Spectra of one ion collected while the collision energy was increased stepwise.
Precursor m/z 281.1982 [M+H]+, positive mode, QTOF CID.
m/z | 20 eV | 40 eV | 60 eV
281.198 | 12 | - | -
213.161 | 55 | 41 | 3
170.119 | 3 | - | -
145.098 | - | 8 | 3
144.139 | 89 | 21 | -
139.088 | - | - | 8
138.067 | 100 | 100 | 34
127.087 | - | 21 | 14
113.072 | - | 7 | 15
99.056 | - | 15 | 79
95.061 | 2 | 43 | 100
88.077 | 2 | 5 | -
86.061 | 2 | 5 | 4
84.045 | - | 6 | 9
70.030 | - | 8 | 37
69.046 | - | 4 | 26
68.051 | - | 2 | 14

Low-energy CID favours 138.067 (C6H8N3O+), whereas high-energy CID favours 95.061 (C5H7N2+).
1. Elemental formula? C14H24N4O2
2. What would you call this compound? 2-(propan-2-yl)-N-[2-(1H-pyrazol-1-yl)ethyl]-1,4-oxazepane-4-carboxamide
3. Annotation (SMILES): CC(C)C1CN(C(=O)NCCn2cccn2)CCCO1
